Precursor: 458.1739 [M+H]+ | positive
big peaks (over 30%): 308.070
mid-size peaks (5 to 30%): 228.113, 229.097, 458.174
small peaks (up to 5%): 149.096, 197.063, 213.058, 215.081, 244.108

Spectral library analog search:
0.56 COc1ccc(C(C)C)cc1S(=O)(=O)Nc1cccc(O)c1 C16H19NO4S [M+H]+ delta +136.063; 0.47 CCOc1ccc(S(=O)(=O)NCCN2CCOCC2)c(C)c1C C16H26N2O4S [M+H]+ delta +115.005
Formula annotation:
C23H27N3O5S
Exercise: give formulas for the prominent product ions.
308.070 C13H14N3O4S+; 229.097 C13H13N2O2+; 228.113 C13H14N3O+; 215.081 C12H11N2O2+
Canonical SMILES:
c1cc(OC)ccc1-c1ccc(=O)n(CCNS(=O)(=O)c2cc(C)c(OC)c(C)c2C)n1
Which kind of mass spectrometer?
Orbitrap ID-X
Which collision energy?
20% (normalized)
